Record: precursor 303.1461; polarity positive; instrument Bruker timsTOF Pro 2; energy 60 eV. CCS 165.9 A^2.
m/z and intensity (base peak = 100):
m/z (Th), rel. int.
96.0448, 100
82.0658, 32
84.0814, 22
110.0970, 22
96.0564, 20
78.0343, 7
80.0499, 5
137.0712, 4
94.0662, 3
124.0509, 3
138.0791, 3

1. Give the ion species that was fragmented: [M+H]+
2. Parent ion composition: C15H19N4O3+
3. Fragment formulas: 137.0712 C7H9N2O+; 110.0970 C7H12N+; 96.0564 C4H6N3+; 96.0448 C5H6NO+; 84.0814 C5H10N+; 82.0658 C5H8N+; 80.0499 C5H6N+; 78.0343 C5H4N+
4. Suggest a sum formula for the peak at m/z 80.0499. C5H6N+
5. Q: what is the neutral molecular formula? C15H18N4O3
6. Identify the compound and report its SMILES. O=C(C(C)Oc1cccnc1)N1CCCCC1c1ncon1
